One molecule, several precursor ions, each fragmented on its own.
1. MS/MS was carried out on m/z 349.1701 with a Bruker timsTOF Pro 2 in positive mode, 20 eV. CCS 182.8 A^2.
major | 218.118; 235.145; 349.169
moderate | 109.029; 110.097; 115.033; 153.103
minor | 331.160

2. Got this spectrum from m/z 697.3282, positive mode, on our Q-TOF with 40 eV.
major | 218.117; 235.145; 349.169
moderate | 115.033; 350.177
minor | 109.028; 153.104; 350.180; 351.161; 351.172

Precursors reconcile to 348.1628 from 349.1701 as [M+H]+; 348.1605 from 697.3282 as [2M+H]+.
Question: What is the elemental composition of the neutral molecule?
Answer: C17H24N4O2S
Question: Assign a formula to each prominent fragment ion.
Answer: from the [2M+H]+ precursor, 349.169 C17H25N4O2S+, 218.117 C13H16NO2+, 153.104 C8H13N2O+, 115.033 C4H7N2S+, 109.028 C6H5O2+
Question: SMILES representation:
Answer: CC(N)C1CCCN(C(=O)c2ccc(CSc3nccn3C)o2)C1
